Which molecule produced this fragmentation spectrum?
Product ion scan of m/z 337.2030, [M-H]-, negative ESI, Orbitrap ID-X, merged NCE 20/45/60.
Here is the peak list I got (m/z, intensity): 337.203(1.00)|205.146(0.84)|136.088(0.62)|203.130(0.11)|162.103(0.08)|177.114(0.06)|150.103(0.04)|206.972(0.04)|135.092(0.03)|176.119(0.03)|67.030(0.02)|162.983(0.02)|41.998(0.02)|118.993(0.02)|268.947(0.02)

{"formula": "C20H26N4O", "smiles": "CC(C)c1nccc(NC2CCN(C(=O)CCc3ccccc3)C2)n1"}
